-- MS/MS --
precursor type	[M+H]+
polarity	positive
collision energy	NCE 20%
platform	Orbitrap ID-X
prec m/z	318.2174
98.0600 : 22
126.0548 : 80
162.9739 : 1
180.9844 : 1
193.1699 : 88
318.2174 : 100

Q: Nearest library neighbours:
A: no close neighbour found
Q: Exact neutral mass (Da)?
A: 317.2103
Q: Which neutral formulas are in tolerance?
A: C8H25F2N9O2 (+0.6 ppm), C18H27N3O2 (-0.6 ppm), C11H27N9S (-2.8 ppm); 7 CHNOPSFCl formulas within 5 ppm
Q: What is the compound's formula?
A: C18H27N3O2
Q: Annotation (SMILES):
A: C1CCCCC12C1CCCCC1=NN2C(=O)CN1CCCC1=O
